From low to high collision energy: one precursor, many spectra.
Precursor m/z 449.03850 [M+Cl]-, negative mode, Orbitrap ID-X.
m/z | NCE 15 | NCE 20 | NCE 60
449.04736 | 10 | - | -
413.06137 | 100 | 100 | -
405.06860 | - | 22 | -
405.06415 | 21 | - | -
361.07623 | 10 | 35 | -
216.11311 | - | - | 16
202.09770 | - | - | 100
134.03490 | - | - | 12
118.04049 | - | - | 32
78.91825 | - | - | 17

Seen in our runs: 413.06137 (C19H18BrN4O2-) tops the low-energy scan, 202.09770 (C11H12N3O-) tops the high-energy scan.
Formula: C19H19BrN4O2
Smiles: O=C(Cn1c(=O)n(C2CCCC2)c2ncccc21)Nc1ccc(Br)cc1
Name: N-(4-BROMOPHENYL)-2-{3-CYCLOPENTYL-2-OXO-1H,2H,3H-IMIDAZO[4,5-B]PYRIDIN-1-YL}ACETAMIDE
